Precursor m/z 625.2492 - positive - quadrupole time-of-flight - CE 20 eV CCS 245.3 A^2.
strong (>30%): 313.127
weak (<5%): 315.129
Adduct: [2M+H]+
Neutral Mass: 312.1198
Formula: C14H15F3N4O
Fragments: 313.127 C14H16F3N4O+
Rdbe: 8
